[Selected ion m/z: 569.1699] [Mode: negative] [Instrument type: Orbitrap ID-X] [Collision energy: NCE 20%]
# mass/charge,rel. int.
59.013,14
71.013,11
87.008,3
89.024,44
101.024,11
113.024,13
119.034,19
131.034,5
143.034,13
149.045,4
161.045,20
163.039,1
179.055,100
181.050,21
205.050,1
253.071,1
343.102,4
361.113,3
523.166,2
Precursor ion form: [M+HCOO]-
Which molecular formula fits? C21H32O15
Which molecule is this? Rehmannioside A
Putative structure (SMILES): C1=CC2C(O)C3OC3(CO)C2C(OC2OC(COC3OC(CO)C(O)C(O)C3O)C(O)C(O)C2O)O1
Biological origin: Rehmannia glutinosa
